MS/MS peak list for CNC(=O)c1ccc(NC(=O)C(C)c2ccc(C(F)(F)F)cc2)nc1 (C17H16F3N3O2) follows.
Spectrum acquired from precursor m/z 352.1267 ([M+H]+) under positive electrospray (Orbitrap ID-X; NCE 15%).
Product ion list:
m/z, интенсивность [%], отнесение
152.0819, 8, C7H10N3O+
334.1165, 2, C17H15F3N3O+
352.1270, 100, C17H17F3N3O2+
